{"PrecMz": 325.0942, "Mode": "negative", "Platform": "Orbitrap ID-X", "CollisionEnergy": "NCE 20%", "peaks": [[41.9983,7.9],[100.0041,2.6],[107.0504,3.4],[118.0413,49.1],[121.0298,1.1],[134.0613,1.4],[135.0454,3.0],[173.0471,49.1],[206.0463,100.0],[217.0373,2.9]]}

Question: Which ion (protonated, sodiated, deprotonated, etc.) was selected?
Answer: [M-H]-
Question: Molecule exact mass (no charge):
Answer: 326.1015
Question: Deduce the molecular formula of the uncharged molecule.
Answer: C16H14N4O4
Question: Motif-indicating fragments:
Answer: 41.9983 = cyanate
Question: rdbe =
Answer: 12
Question: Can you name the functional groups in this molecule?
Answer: carboxylic acid; carbamate; benzene ring
Question: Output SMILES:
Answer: O=C(NC(C(=O)O)n1nnc2ccccc21)OCc1ccccc1
